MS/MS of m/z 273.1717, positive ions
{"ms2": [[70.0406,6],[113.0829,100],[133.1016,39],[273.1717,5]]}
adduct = [M+H]+
formula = C15H20N4O
fragments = 133.1016 C10H13+; 113.0829 C4H9N4+; 70.0406 C2H4N3+
smiles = Cc1cc(C)c(CC(=O)N(C)Cc2nnc[nH]2)c(C)c1
instrument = Bruker timsTOF Pro 2
collision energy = 20 eV
ccs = 165.9
